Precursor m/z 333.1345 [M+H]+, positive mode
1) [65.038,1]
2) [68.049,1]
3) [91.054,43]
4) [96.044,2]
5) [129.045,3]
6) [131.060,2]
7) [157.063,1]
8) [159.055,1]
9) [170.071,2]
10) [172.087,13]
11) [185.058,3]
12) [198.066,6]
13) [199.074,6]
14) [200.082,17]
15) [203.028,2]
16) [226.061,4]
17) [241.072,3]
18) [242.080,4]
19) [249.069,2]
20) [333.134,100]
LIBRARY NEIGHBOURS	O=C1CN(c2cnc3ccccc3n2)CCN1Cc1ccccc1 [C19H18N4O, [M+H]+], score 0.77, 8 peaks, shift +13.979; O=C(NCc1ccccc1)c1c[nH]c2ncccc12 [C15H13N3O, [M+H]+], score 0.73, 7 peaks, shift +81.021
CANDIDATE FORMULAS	C19H16N4O2 (-0.3 ppm), C12H26Cl2N2O4 (+0.8 ppm), C16H20ClF3N2 (+1.5 ppm), C9H22F2N6OS2 (+2.3 ppm), C12H16N10S (-2.4 ppm); 34 CHNOPSFCl formulas within 5 ppm
FORMULA	C19H16N4O2
PRECURSOR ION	C19H17N4O2+
SMILES	Cn1c(C(=O)NCc2ccccc2)cc2c(=O)n3ccccc3nc21
NAME	N-benzyl-1-methyl-4-oxo-1,4-dihydropyrido[1,2-a]pyrrolo[2,3-d]pyrimidine-2-carboxamide
INSTRUMENT	Orbitrap ID-X
COLLISION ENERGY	NCE 20/60 merged
